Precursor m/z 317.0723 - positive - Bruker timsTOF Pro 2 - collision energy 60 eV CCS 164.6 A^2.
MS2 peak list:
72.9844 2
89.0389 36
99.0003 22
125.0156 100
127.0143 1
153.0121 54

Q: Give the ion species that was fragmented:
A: [M+H]+
Q: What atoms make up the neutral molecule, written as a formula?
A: C13H17ClN2O3S
Q: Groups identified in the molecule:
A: amide, sulfonamide, benzene ring, piperidine, aryl chloride
Q: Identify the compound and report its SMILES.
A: Cc1ccc(C(=O)N2CCCC(S(N)(=O)=O)C2)c(Cl)c1
